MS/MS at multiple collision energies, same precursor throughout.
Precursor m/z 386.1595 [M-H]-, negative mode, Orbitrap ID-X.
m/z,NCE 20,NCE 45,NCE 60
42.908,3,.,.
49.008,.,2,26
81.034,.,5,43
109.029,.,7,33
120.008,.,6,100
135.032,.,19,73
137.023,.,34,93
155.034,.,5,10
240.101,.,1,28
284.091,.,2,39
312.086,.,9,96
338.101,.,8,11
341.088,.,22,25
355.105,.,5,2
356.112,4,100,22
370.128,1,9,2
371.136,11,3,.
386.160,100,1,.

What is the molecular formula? C21H25NO6
Resolved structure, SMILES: COc1cc(C(=O)Nc2ccc(C(=O)OCC(C)C)cc2)cc(OC)c1OC
Identified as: Isobutyl 4-(3,4,5-trimethoxybenzamido)benzoate
